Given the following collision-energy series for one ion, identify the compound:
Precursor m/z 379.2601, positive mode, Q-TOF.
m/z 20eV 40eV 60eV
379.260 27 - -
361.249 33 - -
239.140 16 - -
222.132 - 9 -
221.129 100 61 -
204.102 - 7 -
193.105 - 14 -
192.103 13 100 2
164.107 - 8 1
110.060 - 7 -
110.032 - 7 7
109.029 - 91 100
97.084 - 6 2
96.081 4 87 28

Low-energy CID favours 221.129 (C12H17N2O2+), whereas high-energy CID favours 109.029 (C6H5O2+).
- Which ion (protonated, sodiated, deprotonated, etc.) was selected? [M+H]+
- Major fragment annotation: 361.249 C21H33N2O3+; 239.140 C12H19N2O3+; 221.129 C12H17N2O2+; 192.103 C11H14NO2+; 109.029 C6H5O2+; 96.081 C6H10N+
- What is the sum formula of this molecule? C21H34N2O4
- Structure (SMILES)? CCC(CC(=O)N1CCC(O)(CNC(=O)c2occc2C)CC1)C(C)(C)C
